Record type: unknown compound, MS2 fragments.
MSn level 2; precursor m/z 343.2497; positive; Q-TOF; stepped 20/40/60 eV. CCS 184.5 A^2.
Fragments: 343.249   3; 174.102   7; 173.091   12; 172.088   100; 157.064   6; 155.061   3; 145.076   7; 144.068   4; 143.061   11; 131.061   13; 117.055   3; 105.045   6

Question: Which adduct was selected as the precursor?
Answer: [M+H]+
Question: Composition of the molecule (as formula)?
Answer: C20H30N4O
Question: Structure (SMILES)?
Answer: CCC(CC)C1CC(NCc2cn(C)nc2-c2cccnc2)CCO1
